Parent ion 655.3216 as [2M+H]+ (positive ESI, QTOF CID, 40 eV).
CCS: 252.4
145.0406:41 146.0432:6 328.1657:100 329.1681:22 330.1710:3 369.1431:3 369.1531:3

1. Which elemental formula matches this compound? C18H21N3O3
2. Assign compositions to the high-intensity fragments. 328.1657 C18H22N3O3+, 145.0406 C8H5N2O+
3. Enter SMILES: COC(=O)C12CCCCC1CN(C(=O)c1cnn3ccccc13)C2
4. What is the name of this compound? methyl (3aS,7aS)-2-{pyrazolo[1,5-a]pyridine-3-carbonyl}-octahydro-1H-isoindole-3a-carboxylate
